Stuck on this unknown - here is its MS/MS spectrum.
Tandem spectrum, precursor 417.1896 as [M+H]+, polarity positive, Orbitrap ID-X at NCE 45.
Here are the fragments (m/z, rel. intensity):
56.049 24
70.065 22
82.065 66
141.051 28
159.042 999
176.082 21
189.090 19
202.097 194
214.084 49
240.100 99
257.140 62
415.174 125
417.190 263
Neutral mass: 416.1824
Report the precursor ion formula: C22H24F3N4O+
Assign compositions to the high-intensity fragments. 257.140 C14H17N4O+, 240.100 C13H13F3N+, 202.097 C11H12N3O+, 159.042 C8H6F3+, 82.065 C5H8N+
m/z 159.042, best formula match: C8H6F3+
To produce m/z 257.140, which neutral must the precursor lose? C8H7F3
Give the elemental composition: C22H23F3N4O
What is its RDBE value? 12
Moieties: tertiary amine; benzene ring; piperidine; trifluoromethyl
Suggested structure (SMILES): Cn1nc(C2CCN(Cc3cccc(C(F)(F)F)c3)CC2)n(-c2ccccc2)c1=O
